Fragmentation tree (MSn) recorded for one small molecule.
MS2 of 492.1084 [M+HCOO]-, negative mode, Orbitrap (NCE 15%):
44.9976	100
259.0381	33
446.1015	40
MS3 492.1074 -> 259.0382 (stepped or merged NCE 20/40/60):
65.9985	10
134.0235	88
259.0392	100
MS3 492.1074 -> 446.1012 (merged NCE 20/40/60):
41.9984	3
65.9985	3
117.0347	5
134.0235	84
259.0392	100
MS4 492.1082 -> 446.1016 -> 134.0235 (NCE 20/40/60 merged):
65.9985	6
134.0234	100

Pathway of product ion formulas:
C24H19ClN5O5- -(CH2O2)-> C23H17ClN5O3-
Formula: C23H18ClN5O3
Smiles: O=C(NCCn1ncc2c(=O)n(Cc3cccc(Cl)c3)cnc21)c1cc2ccccc2o1
